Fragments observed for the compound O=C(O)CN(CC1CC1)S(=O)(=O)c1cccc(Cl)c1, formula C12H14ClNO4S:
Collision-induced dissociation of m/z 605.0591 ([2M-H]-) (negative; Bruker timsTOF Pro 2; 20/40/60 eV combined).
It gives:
strong (>30%): 174.962 [C6H4ClO2S-] 302.026 [C12H13ClNO4S-]
medium (5-30%): 111.000 [C6H4Cl-] 244.020 [C10H11ClNO2S-]
CCS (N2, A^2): 228.4
